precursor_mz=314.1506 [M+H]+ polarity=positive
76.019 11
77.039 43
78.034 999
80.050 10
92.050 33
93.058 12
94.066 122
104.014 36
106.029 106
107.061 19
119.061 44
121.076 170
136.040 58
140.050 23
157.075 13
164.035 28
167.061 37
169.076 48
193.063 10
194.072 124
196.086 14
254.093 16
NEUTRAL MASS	313.1426
FORMULA	C17H19N3O3
FRAGMENTS	194.072 C12H8N3+, 169.076 C11H9N2+, 136.040 C7H6NO2+, 121.076 C7H9N2+, 119.061 C7H7N2+, 106.029 C6H4NO+, 94.066 C6H8N+, 78.034 C5H4N+
SMILES	N(C(=O)c1ccc(C(=O)OC)nc1)c1ccccc1NCCC
INSTRUMENT	Bruker timsTOF Pro 2
COLLISION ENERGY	60 eV
CCS	180.8
